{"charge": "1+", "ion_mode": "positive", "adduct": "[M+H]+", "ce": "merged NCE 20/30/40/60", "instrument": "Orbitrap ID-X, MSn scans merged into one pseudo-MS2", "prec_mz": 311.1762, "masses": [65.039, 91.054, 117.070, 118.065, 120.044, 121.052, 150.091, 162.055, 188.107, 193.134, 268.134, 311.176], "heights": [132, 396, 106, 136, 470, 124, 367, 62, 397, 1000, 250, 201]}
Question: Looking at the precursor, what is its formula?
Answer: C19H23N2O2+
Question: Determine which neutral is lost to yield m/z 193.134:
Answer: C8H6O
Question: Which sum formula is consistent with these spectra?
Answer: C19H22N2O2
Question: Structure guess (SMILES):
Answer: COc1ccccc1N1CCN(C(=O)Cc2ccccc2)CC1
Question: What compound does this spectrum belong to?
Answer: PTGR2-IN-1
